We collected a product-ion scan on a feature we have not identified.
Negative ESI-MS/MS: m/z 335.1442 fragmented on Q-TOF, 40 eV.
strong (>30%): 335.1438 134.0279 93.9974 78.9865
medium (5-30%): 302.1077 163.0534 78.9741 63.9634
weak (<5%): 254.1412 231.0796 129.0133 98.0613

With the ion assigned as [M-H]-, the free molecule has mass 335.1442 + 1.0073 = 336.1515.
There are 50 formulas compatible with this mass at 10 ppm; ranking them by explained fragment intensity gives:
C14H25FN2O4S -1.3 ppm, 100%
C17H24N2O3S +2.1 ppm, 100%
C11H25N6O2PS +5.2 ppm, 100%
C10H21FN8O2S +6.7 ppm, 100%
Parsimony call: C17H24N2O3S (+2.1 ppm, RDBE 7) beats C14H25FN2O4S, which covers the fragments equally but needs more heteroatom kinds.
Can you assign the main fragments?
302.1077 C16H18N2O2S-, loss of CH5O
231.0796 C9H15N2O3S-, loss of C8H8
163.0534 C5H11N2O2S-, loss of C12H12O
134.0279 C4H8NO2S-, loss of C13H15NO
93.9974 CH4NO2S-, loss of C16H19NO
78.9865 CH3O2S-, loss of C16H20N2O
78.9741 HNO2S-, loss of C17H22NO
63.9634 O2S-, loss of C17H23N2O
Best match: CS(=O)(=O)NC1CCN(C(=O)C2(CCc3ccccc3)CC2)C1 [C17H24N2O3S]
